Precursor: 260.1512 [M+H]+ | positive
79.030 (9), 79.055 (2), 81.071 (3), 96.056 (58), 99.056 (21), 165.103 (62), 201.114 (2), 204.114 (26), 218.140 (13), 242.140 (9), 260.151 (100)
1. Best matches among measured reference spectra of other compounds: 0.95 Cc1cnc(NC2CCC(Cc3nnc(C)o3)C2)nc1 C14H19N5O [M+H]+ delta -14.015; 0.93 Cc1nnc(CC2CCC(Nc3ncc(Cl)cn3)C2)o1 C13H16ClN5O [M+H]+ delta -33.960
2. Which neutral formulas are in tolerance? C10H18FN5O2 (-2.0 ppm), C13H17N5O (+2.4 ppm), C11H22N3O2P (-4.0 ppm), C12H22ClN3O (-4.7 ppm), C7H19F2N5O3 (-6.5 ppm); 8 CHNOPSFCl formulas within 10 ppm
3. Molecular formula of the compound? C13H17N5O
4. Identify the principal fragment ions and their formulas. 242.140 C13H16N5+; 218.140 C11H16N5+; 165.103 C9H13N2O+; 99.056 C4H7N2O+; 96.056 C4H6N3+; 81.071 C6H9+; 79.030 C4H3N2+
5. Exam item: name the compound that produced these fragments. N-[(1S,3R)-3-[(5-methyl-1,3,4-oxadiazol-2-yl)methyl]cyclopentyl]pyrimidin-2-amine
6. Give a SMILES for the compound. Cc1nnc(CC2CCC(Nc3ncccn3)C2)o1
7. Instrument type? Bruker timsTOF Pro 2
8. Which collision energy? 20/40/60 eV combined
9. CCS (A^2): 155.5
